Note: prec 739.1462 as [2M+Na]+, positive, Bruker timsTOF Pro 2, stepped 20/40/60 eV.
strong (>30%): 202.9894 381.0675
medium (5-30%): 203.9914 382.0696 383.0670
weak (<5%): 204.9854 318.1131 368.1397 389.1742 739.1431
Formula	C21H14N2O2S
Rdbe	16
Smiles	O=C1C2C3c4ccccc4C(c4ccccc43)C2C(=O)N1c1nccs1
